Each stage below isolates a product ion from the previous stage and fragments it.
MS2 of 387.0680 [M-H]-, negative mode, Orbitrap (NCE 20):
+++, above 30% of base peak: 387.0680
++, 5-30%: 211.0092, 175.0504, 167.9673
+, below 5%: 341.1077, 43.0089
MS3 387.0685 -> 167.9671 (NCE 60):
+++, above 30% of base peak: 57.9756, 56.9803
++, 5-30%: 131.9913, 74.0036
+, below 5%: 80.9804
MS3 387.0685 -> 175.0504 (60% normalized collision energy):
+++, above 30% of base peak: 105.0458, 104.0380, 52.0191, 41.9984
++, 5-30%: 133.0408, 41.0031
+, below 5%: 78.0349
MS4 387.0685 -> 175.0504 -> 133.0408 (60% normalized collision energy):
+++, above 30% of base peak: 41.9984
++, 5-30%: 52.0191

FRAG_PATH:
C18H16ClN4O2S- -(C11H13N3O2)-> C7H3ClNS-
C18H16ClN4O2S- -(C9H9ClN2S)-> C9H7N2O2- -(C2H2O)-> C7H5N2O-
FORMULA: C18H17ClN4O2S
SMILES: CN(CC(=O)Nc1ccc(NC(C)=O)cc1)c1nc2c(Cl)cccc2s1
